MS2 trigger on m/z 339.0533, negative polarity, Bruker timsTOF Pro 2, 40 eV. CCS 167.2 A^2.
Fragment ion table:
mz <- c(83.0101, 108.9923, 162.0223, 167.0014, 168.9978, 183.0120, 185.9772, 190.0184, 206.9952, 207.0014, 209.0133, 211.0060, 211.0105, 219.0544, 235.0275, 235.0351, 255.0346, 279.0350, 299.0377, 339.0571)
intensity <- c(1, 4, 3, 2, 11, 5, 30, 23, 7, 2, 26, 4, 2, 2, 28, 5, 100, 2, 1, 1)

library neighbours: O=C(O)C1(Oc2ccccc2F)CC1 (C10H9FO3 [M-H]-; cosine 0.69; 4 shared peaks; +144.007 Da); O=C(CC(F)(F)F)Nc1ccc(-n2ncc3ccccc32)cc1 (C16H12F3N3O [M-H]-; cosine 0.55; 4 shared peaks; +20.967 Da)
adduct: [M-H]-
candidate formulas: C13H13ClF4N2O2 (+1.2 ppm), C9H15ClFN6O3P (-3.0 ppm), C18H12O7 (+6.7 ppm); 113 CHNOPSFCl formulas within 10 ppm
formula: C13H13ClF4N2O2
fragments: 255.0346 C11H9ClFN2O2-, 235.0275 C11H8ClN2O2-, 209.0133 C9H6ClN2O2-, 190.0184 C9H3FN2O2-, 183.0120 C8H5ClFN2-, 168.9978 C7H3ClFN2-, 108.9923 C3F3O-
smiles: O=C(CC(F)(F)F)Nc1ccc(Cl)c(F)c1N1CCOCC1
